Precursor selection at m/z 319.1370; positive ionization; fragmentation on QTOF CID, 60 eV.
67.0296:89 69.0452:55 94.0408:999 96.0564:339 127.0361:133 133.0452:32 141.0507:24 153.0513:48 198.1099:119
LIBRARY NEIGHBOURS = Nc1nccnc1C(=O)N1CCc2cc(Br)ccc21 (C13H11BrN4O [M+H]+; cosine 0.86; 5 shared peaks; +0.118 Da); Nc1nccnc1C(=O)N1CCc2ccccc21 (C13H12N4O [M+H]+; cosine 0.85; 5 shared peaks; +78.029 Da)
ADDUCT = [M+H]+
FORMULA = C16H16F2N4O
GROUPS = amide; benzene ring; piperidine; aryl fluoride
SMILES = c1c(C2CCN(C(=O)c3nccnc3N)CC2)ccc(F)c1F
